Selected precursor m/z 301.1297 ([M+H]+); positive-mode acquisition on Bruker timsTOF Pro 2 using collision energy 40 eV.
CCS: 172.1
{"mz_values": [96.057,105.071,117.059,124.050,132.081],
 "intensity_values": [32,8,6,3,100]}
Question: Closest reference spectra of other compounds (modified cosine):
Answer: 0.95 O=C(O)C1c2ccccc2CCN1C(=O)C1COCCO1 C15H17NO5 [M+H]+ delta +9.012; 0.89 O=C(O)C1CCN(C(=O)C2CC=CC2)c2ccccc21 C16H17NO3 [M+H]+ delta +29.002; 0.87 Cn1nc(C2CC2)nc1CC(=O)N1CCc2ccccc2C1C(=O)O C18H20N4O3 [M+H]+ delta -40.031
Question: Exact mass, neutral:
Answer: 300.1222
Question: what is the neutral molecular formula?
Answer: C15H16N4O3
Question: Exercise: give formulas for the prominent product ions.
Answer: 132.081 C9H10N+, 117.059 C8H7N+, 105.071 C8H9+, 96.057 C4H6N3+
Question: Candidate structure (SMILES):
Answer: Cc1n[nH]c(CC(=O)N2CCc3ccccc3C2C(=O)O)n1
